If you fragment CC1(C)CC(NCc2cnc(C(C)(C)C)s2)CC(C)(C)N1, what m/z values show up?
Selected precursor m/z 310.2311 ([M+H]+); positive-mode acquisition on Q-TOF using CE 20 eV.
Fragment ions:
m/z: 310.232,154.069,140.144,197.112
RelativeIntensity: 100,48,47,12
ion: C17H32N3S+,C8H12NS+,C9H18N+,C10H17N2S+
CCS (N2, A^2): 182.6
